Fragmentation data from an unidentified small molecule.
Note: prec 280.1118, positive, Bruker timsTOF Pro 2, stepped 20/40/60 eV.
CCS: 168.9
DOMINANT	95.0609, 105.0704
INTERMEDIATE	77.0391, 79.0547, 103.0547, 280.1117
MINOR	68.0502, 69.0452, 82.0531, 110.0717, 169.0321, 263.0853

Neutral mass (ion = [M+H]+): 280.1118 - 1.0073 = 279.1045 Da.
Elemental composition C13H17N3O2S (+1.3 ppm, RDBE 7), picked from 24 formulas within 10 ppm.
Fragment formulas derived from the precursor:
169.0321 C8H9O2S+, loss of C5H9N3
105.0704 C8H9+, loss of C5H9N3O2S
103.0547 C8H7+, loss of C5H11N3O2S
95.0609 C5H7N2+, loss of C8H11NO2S
79.0547 C6H7+, loss of C7H11N3O2S
77.0391 C6H5+, loss of C7H13N3O2S; phenyl
Output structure c1cccc(S(=O)(=O)NCCc2cn[nH]c2)c1CC, formula C13H17N3O2S.
